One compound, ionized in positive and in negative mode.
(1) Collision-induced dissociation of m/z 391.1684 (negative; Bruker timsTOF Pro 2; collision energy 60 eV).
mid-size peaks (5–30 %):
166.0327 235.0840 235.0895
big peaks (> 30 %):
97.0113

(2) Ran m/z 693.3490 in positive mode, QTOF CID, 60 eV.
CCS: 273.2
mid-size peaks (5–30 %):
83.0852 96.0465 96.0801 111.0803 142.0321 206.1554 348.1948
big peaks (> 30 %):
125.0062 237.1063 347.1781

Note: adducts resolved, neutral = 346.1702 from 391.1684 as [M+HCOO]-, 346.1709 from 693.3490 as [2M+H]+.
FORMULA	C19H26N2O2S
FRAGMENTS	from the [2M+H]+ precursor, 237.1063 C12H17N2OS+; 206.1554 C13H20NO+; 142.0321 C6H8NOS+; 125.0062 C6H5OS+; 83.0852 C6H11+
SMILES	Cc1cc(C(=O)NC2CC3CN(C(=O)CC4CC4(C)C)CC32)cs1
NAME	N-{3-[2-(2,2-dimethylcyclopropyl)acetyl]-3-azabicyclo[3.2.0]heptan-6-yl}-5-methylthiophene-3-carboxamide
